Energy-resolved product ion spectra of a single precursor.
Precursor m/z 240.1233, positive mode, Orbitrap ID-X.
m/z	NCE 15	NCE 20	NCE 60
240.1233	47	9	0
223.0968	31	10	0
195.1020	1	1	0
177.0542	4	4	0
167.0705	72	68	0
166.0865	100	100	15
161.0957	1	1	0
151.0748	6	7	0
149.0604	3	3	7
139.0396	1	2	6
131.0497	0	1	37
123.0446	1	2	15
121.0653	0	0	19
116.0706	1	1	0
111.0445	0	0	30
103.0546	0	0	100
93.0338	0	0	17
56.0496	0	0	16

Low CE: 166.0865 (C9H12NO2+) most intense. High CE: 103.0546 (C8H7+) most intense.
1. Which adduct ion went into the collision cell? [M+H]+
2. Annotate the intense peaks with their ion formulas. 223.0968 C12H15O4+, 167.0705 C9H11O3+, 166.0865 C9H12NO2+, 131.0497 C9H7O+, 123.0446 C7H7O2+, 121.0653 C8H9O+, 111.0445 C6H7O2+, 103.0546 C8H7+
3. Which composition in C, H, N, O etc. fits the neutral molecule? C12H17NO4
4. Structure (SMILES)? CCOC(=O)C(C)(N)Cc1ccc(O)c(O)c1
5. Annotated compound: Methyldopate
